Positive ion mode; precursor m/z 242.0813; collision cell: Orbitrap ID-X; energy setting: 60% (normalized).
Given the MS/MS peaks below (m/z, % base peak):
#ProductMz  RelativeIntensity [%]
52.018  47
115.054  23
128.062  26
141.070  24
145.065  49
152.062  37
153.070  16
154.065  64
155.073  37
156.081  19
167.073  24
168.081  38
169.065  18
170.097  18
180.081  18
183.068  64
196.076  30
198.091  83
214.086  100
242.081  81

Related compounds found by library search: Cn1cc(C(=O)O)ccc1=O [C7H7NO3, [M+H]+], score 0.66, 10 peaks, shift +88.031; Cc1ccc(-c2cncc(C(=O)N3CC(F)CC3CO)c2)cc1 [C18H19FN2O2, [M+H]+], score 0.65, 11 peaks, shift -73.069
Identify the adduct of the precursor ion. [M+H]+
Monoisotopic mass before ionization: 241.0739
Assigned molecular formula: C14H11NO3
Calc. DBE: 10
Structure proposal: c1(-c2cncc(C(=O)O)c2)ccc2c(c1)CCO2
